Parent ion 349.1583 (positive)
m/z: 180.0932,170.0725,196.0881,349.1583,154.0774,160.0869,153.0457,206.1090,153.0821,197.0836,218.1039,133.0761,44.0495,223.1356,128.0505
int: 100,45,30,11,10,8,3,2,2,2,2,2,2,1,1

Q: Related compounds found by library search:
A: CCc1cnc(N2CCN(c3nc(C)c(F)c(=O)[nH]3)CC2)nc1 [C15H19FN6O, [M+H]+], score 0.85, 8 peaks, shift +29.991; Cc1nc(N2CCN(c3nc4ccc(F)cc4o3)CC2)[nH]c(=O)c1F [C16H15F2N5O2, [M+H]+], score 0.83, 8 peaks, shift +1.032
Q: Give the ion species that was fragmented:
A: [M+H]+
Q: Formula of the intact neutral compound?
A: C16H18F2N6O
Q: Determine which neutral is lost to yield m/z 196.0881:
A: C7H8FN3
Q: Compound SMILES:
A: Cc1nc(N2CCN(c3ncnc(C4CC4)c3F)CC2)[nH]c(=O)c1F
Q: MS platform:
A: Orbitrap ID-X
Q: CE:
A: NCE 45
